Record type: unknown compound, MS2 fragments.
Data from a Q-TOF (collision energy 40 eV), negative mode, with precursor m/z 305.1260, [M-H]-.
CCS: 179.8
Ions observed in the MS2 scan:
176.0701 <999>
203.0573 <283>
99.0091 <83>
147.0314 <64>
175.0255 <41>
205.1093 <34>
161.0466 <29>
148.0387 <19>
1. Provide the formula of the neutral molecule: C14H18N4O4
2. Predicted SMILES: CCn1c(=O)n(CC)c2nc(NC(=O)CCC(=O)O)ccc21
